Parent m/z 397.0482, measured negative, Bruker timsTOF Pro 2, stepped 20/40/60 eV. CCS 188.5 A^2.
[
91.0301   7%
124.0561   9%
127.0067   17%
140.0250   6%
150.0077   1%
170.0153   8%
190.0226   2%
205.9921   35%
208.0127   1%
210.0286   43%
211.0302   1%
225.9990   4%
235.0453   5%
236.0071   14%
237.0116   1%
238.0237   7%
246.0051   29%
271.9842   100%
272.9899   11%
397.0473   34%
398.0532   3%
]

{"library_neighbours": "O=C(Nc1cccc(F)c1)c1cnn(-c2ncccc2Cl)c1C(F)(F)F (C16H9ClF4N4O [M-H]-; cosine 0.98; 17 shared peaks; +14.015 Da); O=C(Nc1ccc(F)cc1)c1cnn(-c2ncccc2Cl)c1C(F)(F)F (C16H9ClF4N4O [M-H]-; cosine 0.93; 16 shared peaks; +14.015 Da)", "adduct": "[M-H]-", "formula": "C17H11ClF4N4O", "fragments": "271.9842 C10H2ClF3N3O-, 210.0286 C9H3F3N3-, 205.9921 C9H2ClFN3-", "smiles": "Cc1cc(F)cc(NC(=O)c2cnn(-c3ncccc3Cl)c2C(F)(F)F)c1"}
